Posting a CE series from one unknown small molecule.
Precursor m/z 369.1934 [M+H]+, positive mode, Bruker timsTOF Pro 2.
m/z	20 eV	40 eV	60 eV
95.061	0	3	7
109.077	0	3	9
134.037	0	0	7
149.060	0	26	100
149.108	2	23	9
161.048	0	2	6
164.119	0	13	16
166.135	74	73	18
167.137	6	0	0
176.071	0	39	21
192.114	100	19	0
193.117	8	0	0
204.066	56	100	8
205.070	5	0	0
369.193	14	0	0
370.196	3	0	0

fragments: 204.066 C11H10NO3+; 192.114 C10H14N3O+; 176.071 C10H10NO2+; 166.135 C9H16N3+; 164.119 C9H14N3+; 149.108 C9H13N2+
formula: C20H24N4O3
name: 5,6-dimethoxy-2-[4-(3-methyl-1H-pyrazol-5-yl)piperidine-1-carbonyl]-1H-indole
smiles: COc1cc2cc(C(=O)N3CCC(c4cc(C)n[nH]4)CC3)[nH]c2cc1OC
